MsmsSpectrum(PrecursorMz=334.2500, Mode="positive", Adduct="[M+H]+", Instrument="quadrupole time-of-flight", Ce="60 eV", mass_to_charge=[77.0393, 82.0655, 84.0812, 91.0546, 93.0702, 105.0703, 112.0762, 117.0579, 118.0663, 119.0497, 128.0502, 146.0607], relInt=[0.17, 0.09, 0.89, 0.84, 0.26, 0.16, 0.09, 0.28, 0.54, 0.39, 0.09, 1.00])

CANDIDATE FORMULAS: C19H31N3O2 (+3.3 ppm), C14H32ClN7 (+5.9 ppm), C16H35N3O2S (-6.8 ppm), C14H29F2N7 (-7.6 ppm), C12H28FN9O (+7.9 ppm); 10 CHNOPSFCl formulas within 10 ppm
FORMULA: C19H31N3O2
FRAGMENTS: 146.0607 C9H8NO+; 91.0546 C7H7+; 84.0812 C5H10N+
NAME: 3-(dimethylamino)-N-({2-[(propan-2-yloxy)methyl]phenyl}methyl)piperidine-1-carboxamide
SMILES: C1C(N(C)C)CCCN1C(=O)NCc1ccccc1COC(C)C
